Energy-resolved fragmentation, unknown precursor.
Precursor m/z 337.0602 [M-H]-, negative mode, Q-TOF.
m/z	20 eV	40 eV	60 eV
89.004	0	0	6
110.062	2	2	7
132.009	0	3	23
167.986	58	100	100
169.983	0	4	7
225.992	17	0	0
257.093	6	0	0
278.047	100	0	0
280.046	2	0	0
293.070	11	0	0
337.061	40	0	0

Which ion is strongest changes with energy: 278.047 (C13H11ClN2O3-) at the low end, 167.986 (C7H3ClNO2-) at the high end.
What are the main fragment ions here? 293.070 C14H14ClN2O3-, 278.047 C13H11ClN2O3-, 225.992 C9H5ClNO4-, 167.986 C7H3ClNO2-, 132.009 C7H2NO2-. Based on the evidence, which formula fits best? C15H15ClN2O5. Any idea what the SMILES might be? N#CC1(C(=O)Nc2ccc(OCC(=O)O)c(Cl)c2)CCOCC1. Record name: 2-[2-chloro-4-(4-cyanooxane-4-amido)phenoxy]acetic acid.
